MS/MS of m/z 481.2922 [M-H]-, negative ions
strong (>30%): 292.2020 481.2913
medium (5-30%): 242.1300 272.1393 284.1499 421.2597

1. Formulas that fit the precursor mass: C23H42ClF3N4O (-0.9 ppm), C26H38N6O3 (-2.2 ppm), C18H40ClFN10O2 (-2.8 ppm); 51 CHNOPSFCl formulas within 5 ppm
2. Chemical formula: C26H38N6O3
3. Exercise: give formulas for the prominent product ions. 421.2597 C25H33N4O2-, 292.2020 C16H26N3O2-, 284.1499 C15H18N5O-, 272.1393 C15H18N3O2-, 242.1300 C14H16N3O-
4. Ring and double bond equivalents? 11
5. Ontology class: Carboxylic acids and derivatives / Amino acids, peptides, and analogues
6. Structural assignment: NC(=O)C(Cc1ccccc1)NC(=O)C(CCCN=C(N)N)NC(=O)C12CC3CC(CC(C3)C1)C2
7. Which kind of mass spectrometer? Orbitrap ID-X, MSn scans merged into one pseudo-MS2
8. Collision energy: NCE 20/40/45/60 merged
